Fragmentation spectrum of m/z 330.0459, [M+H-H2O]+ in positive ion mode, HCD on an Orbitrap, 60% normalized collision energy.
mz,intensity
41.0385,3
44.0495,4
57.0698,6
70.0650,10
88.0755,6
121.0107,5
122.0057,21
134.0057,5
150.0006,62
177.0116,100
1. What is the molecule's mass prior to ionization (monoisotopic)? 347.0495
2. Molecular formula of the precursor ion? C16H13ClN3OS+
3. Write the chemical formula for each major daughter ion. 177.0116 C8H5N2OS+, 134.0057 C7H4NS+, 44.0495 C2H6N+
4. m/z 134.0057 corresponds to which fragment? C7H4NS+
5. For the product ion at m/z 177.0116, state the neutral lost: C8H8ClN
6. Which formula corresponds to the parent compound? C16H14ClN3O2S
7. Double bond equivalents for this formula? 11
8. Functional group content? amide, alcohol, benzene ring, thiophene, pyrazole, aryl chloride
9. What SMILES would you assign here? O=C(NCC(O)c1cccc(Cl)c1)c1cn[nH]c1-c1ccsc1
